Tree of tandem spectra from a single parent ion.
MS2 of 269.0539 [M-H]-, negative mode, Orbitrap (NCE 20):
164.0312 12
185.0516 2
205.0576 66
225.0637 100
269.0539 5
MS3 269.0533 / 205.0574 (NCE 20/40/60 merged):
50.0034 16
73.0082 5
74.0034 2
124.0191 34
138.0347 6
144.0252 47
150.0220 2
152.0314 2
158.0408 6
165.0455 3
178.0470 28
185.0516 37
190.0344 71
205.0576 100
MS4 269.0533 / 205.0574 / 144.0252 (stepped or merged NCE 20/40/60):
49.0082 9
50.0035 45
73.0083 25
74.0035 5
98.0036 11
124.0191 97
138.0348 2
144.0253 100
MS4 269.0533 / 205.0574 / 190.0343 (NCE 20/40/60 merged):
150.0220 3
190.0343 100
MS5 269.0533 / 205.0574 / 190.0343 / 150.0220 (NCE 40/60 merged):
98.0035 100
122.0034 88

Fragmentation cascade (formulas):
C12H8F3N2O2-, minus CHFO2 gives C11H7F2N2-, minus C2H4FN gives C9H3FN-
C12H8F3N2O2-, minus CHFO2 gives C11H7F2N2-, minus CH3 gives C10H4F2N2-, minus F2H2 gives C10H2N2-
Question: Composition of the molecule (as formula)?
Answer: C12H9F3N2O2
Question: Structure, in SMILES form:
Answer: c1c(F)cccc1-n1nc(C)c(C(=O)O)c1C(F)F
Question: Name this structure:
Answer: 5-(difluoromethyl)-1-(3-fluorophenyl)-3-methyl-1H-pyrazole-4-carboxylic acid
